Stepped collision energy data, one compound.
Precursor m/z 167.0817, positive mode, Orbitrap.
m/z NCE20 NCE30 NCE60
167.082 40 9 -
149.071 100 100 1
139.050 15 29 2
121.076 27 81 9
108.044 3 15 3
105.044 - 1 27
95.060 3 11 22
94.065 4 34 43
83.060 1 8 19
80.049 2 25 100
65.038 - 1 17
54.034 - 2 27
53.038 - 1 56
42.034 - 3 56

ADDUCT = [M+H]+
FORMULA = C8H10N2O2
SMILES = Cn1cc(C(=O)O)c(C2CC2)n1
